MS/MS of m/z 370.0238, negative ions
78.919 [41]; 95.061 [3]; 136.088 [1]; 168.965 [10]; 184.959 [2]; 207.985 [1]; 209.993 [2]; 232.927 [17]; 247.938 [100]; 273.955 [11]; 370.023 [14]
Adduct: [M-H]-
Formula: C14H18BrN3O2S
Diagnostic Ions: 78.919 = bromide
Rdbe: 7
Groups: sulfonamide; benzene ring; pyrazole; aryl bromide
Smiles: Cc1cc(Br)ccc1S(=O)(=O)NC(C)c1cn(C)nc1C
Instrument: Bruker timsTOF Pro 2
Collision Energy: 40 eV
Ccs: 173.7
